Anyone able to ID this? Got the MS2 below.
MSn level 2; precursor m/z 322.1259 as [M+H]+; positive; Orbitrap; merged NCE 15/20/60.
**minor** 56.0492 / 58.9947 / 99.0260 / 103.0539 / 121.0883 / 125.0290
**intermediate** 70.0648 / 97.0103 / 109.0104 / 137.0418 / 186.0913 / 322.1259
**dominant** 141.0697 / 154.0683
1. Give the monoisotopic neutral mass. 321.1187
2. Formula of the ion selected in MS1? C20H20NOS+
3. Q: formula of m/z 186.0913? C12H12NO+
4. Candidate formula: C20H19NOS
5. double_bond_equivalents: 12
6. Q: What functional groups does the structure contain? amide, benzene ring, thiophene
7. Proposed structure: O=C(Cc1cccc2ccccc12)NCC1(c2ccsc2)CC1
